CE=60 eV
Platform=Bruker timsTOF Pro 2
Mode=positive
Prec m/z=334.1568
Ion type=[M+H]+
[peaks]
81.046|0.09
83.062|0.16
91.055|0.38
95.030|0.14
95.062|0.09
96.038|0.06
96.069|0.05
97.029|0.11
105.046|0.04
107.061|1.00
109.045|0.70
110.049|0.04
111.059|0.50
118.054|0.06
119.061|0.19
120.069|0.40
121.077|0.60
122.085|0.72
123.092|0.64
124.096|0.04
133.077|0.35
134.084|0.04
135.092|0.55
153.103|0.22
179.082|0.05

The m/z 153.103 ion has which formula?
C8H13N2O+
Are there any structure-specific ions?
109.045 = fluorobenzyl
State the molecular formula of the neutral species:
C17H20FN3O3
In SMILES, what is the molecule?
Cn1ccnc1C1OCCC1C(=O)NCc1ccc(CO)c(F)c1
